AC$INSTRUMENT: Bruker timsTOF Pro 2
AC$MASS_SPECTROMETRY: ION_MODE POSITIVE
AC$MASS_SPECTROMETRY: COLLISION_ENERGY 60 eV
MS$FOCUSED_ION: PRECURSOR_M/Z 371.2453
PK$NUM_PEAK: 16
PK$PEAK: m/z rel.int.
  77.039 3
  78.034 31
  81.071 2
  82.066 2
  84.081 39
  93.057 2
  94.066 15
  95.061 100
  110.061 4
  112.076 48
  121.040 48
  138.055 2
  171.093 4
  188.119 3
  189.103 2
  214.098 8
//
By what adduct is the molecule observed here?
[M+H]+
Theoretical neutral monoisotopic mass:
370.2369
Any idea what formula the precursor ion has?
C21H31N4O2+
Exercise: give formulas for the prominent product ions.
121.040 C6H5N2O+; 112.076 C6H10NO+; 95.061 C5H7N2+; 84.081 C5H10N+; 78.034 C5H4N+
Any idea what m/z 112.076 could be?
C6H10NO+
Going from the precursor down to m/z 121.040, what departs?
C15H26N2O
Informative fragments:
84.081 = tetrahydropyridinium (piperidine type)
MolecularFormula:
C21H30N4O2
Degree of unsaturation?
9
Groups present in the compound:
amide, urea, pyridine, piperidine
Connectivity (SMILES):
O=C(Nc1ccccn1)C1CCN(C(=O)NCCC2CC3CCC2C3)CC1
